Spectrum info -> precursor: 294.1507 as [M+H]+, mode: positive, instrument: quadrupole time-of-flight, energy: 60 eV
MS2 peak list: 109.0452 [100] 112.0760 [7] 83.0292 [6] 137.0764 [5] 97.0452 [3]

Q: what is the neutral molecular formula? C16H20FNO3. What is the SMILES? CC(C)(C(=O)NC1CCC(C(=O)O)C1)c1cccc(F)c1.
